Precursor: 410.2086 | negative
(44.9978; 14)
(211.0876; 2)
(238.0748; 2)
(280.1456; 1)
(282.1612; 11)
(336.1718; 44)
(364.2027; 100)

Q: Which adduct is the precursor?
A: [M+HCOO]-
Q: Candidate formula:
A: C22H27N3O2
Q: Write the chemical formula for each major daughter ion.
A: 364.2027 C22H26N3O2-, 336.1718 C20H22N3O2-, 282.1612 C17H20N3O-
Q: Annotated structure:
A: Cc1ccc2c(C(=O)N3CCCCCC3)cc(NC(=O)C3CCC3)cc2n1
Q: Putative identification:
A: N-[5-(AZEPANE-1-CARBONYL)-2-METHYLQUINOLIN-7-YL]CYCLOBUTANECARBOXAMIDE
Q: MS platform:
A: Orbitrap ID-X
Q: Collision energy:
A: stepped or merged NCE 15/20/60
